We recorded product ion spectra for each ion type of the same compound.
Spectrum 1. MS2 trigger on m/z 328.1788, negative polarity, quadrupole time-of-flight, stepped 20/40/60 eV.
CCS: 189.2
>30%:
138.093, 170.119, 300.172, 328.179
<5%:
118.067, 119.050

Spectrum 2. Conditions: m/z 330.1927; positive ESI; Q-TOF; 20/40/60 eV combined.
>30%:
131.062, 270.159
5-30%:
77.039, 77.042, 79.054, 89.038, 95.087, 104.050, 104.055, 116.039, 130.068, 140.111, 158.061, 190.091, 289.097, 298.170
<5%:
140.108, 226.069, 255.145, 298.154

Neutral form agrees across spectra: 329.1861 from 328.1788 as [M-H]-; 329.1854 from 330.1927 as [M+H]+.
Formula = C17H23N5O2
Fragments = from the [M+H]+ precursor, 298.170 C16H20N5O+, 104.050 C7H6N+, 95.087 C7H11+, 89.038 C7H5+, 79.054 C6H7+
Smiles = COC1CCC(CC(=O)NCc2ccc(-c3nnn[nH]3)cc2)CC1
